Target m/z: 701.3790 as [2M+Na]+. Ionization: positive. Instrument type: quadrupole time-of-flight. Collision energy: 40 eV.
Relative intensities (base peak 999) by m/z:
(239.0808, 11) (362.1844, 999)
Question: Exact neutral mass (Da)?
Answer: 339.1947
Question: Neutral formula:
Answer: C20H25N3O2
Question: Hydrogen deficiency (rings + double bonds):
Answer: 10
Question: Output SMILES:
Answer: C1=CCC2CN(C(=O)NCc3cccc(N4CCCC4=O)c3)CC2C1
